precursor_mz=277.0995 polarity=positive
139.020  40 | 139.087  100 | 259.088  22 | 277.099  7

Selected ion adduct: [M+H]+
What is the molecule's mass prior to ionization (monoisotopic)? 276.0910
Formula: C14H13FN2O3
Identify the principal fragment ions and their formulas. 259.088 C14H12FN2O2+, 139.020 C7H4FO2+
What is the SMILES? c1cc(C(=O)Nc2cc(C)cnc2OC)c(F)cc1O
Which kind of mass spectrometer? Bruker timsTOF Pro 2
CE: 20 eV
